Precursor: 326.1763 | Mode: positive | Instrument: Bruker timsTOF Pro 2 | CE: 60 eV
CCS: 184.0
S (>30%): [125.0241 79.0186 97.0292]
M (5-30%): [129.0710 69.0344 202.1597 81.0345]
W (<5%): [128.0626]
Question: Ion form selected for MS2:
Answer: [M+H]+
Question: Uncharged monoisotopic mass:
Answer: 325.1678
Question: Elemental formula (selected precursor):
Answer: C20H24NO3+
Question: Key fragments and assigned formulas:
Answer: 202.1597 C14H20N+, 129.0710 C10H9+, 125.0241 C6H5O3+, 97.0292 C5H5O2+, 81.0345 C5H5O+, 79.0186 C5H3O+, 69.0344 C4H5O+
Question: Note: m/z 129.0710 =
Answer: C10H9+
Question: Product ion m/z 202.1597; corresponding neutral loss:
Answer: C6H4O3
Question: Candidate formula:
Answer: C20H23NO3
Question: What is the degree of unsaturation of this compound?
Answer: 10
Question: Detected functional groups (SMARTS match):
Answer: carboxylic acid, tertiary amine, benzene ring, piperidine, furan
Question: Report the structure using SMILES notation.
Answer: O=C(O)c1ccc(CN2CCC3(CCc4ccccc4C3)CC2)o1
